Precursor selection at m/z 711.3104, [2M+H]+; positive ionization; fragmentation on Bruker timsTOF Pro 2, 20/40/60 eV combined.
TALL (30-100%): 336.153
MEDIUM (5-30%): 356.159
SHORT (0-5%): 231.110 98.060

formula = C17H20F3N3O2
groups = amide; lactam; aniline nitrogen; benzene ring; piperazine; trifluoromethyl
smiles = O=C1CCCC(C(=O)N2CCN(c3ccc(C(F)(F)F)cc3)CC2)N1
